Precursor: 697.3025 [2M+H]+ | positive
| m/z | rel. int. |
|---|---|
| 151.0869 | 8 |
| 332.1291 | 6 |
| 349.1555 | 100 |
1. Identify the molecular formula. C21H20N2O3
2. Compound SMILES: COc1ccc2cccc(CC(=O)Nc3ccc(C(N)=O)c(C)c3)c2c1
3. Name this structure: 4-[2-(7-methoxynaphthalen-1-yl)acetamido]-2-methylbenzamide
4. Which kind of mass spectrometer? Bruker timsTOF Pro 2
5. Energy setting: 20 eV
6. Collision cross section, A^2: 250.1
